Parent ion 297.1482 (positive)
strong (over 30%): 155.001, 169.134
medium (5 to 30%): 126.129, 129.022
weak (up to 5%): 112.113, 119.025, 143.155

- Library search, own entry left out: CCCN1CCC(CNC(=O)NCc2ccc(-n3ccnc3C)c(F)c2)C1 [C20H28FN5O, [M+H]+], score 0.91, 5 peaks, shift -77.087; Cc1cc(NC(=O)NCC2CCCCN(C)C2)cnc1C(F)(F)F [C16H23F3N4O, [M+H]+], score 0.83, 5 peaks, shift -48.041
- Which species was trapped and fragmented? [M+H]+
- Give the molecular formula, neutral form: C14H21ClN4O
- Can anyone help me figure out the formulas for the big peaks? 169.134 C9H17N2O+, 155.001 C6H4ClN2O+, 143.155 C8H19N2+, 129.022 C5H6ClN2+, 126.129 C8H16N+, 119.025 C6H3N2O+, 112.113 C7H14N+
- What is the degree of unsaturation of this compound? 6
- Substructure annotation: tertiary amine, urea, pyridine, piperidine, aryl chloride
- Annotation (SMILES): CN1CCC(C)(CNC(=O)Nc2cncc(Cl)c2)CC1
- What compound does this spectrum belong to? 1-(5-chloropyridin-3-yl)-3-[(1,4-dimethylpiperidin-4-yl)methyl]urea
- Instrument: Bruker timsTOF Pro 2
- Energy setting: 40 eV
- Collision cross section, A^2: 174.3
